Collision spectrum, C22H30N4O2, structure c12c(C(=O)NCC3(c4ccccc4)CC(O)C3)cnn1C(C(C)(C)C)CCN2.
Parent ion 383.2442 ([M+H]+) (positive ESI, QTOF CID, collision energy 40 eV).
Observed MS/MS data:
mz 95.0859 intensity 15 [C7H11+], mz 110.0354 intensity 54 [C4H4N3O+], mz 122.0354 intensity 100 [C5H4N3O+], mz 124.0508 intensity 15 [C5H6N3O+], mz 128.0625 intensity 22 [C10H8+], mz 130.0656 intensity 14 [C9H8N+], mz 139.0618 intensity 11 [C5H7N4O+], mz 143.0860 intensity 98 [C11H11+], mz 160.1127 intensity 38 [C11H14N+], mz 172.1126 intensity 22 [C12H14N+], mz 178.1245 intensity 23 [C11H16NO+], mz 190.1230 intensity 30 [C12H16NO+], mz 206.1295 intensity 23 [C11H16N3O+], mz 281.1395 intensity 14 [C16H17N4O+], mz 299.1507 intensity 25 [C16H19N4O2+], mz 383.2439 intensity 12 [C22H31N4O2+]
